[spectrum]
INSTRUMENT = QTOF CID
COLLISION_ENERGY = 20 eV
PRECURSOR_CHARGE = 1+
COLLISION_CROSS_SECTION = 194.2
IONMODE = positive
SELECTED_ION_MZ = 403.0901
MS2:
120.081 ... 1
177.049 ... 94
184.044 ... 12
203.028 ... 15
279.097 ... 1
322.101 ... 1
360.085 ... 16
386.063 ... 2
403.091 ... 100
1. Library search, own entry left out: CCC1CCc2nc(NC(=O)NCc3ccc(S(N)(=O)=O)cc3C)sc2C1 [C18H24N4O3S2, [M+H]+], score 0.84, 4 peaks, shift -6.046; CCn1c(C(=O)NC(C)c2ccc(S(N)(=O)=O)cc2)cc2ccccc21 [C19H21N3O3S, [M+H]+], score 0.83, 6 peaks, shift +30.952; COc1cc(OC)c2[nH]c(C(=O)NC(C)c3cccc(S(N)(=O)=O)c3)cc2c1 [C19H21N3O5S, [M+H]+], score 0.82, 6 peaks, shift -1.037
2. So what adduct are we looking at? [M+H]+
3. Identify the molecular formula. C18H18N4O3S2
4. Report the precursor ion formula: C18H19N4O3S2+
5. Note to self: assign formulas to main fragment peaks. 360.085 C17H18N3O2S2+; 203.028 C10H7N2OS+; 184.044 C8H10NO2S+; 177.049 C9H9N2S+
6. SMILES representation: Cc1cc(S(N)(=O)=O)ccc1CNC(=O)Nc1ncc(-c2ccccc2)s1
